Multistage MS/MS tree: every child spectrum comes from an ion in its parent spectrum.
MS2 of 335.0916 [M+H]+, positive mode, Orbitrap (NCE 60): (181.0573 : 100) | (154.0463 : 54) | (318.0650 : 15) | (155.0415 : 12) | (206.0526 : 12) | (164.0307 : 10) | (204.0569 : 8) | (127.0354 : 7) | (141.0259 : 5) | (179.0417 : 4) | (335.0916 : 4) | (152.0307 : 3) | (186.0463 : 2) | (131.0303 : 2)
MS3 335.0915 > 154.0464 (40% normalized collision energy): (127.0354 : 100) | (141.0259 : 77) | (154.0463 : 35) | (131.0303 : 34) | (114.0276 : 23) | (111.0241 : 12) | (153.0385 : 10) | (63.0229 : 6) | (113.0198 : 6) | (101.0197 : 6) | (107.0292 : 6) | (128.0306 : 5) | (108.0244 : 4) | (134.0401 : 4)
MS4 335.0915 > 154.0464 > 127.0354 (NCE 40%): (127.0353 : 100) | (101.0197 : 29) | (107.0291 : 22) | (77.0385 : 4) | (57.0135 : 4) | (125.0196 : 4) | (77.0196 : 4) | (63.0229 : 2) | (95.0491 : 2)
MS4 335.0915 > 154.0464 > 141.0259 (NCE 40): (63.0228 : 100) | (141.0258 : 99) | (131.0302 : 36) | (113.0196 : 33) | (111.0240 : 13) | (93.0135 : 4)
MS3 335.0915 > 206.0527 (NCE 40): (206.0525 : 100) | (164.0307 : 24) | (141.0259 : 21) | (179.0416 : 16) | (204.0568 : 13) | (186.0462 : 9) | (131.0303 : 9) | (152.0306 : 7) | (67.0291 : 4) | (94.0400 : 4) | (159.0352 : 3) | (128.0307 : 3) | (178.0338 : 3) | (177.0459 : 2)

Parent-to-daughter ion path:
C16H11F4N4+ -(C6H5F2N)-> C10H6F2N3+
Q: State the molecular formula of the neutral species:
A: C16H10F4N4
Q: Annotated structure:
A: Fc1cc(F)cc(Nc2ccnc(Nc3cc(F)cc(F)c3)n2)c1
